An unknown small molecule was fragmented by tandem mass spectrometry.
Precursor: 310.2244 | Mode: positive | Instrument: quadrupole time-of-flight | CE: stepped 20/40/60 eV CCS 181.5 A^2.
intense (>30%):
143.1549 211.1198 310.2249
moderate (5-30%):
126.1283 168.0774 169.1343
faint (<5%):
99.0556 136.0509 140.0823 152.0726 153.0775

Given [M+H]+, one obtains M = 310.2244 - 1.0073 = 309.2171 Da.
Searched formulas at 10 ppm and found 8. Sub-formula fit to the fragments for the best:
C12H28FN5O3 -1.6 ppm, 32%
C15H27N5O2 +2.1 ppm, 99%
C10H28ClN9 +4.9 ppm, 31%
Assigned: C15H27N5O2; ppm error +2.1; rings + double bonds 5.
Taking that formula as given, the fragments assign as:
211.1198 C9H15N4O2+, loss of C6H13N
169.1343 C9H17N2O+, loss of C6H11N3O
168.0774 C7H10N3O2+, loss of C8H18N2
153.0775 C6H9N4O+, loss of C9H19NO
143.1549 C8H19N2+, loss of C7H9N3O2
136.0509 C6H6N3O+, loss of C9H22N2O
126.1283 C8H16N+, loss of C7H12N4O2
The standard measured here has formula C15H27N5O2 and structure COCCn1cc(NC(=O)NCCN2CCC(C)CC2)cn1.
